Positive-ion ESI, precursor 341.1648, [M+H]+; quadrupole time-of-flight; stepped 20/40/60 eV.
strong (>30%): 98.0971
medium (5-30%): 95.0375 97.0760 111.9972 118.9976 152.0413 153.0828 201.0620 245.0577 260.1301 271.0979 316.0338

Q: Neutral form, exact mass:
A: 340.1569
Q: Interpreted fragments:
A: 98.0971 C6H12N+, 97.0760 C5H9N2+
Q: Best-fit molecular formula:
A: C15H24N4O3S
Q: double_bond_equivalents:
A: 6
Q: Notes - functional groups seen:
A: amide, sulfonamide, piperidine, pyrazole
Q: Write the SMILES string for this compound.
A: Cc1cnn(CC2CCCCN2C(=O)CN2CCCS2(=O)=O)c1
